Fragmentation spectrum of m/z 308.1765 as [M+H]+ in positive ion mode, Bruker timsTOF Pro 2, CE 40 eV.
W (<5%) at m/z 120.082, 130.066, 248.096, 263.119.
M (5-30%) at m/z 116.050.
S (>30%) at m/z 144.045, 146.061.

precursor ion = C19H22N3O+
fragments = 248.096 C16H12N2O+; 146.061 C9H8NO+; 144.045 C9H6NO+; 130.066 C9H8N+; 116.050 C8H6N+
formula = C19H21N3O
rdbe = 11
smiles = c1cc2[nH]ccc2cc1C(=O)Nc1ccc(C)cc1CN(C)C
name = N-{2-[(dimethylamino)methyl]-4-methylphenyl}-1H-indole-5-carboxamide
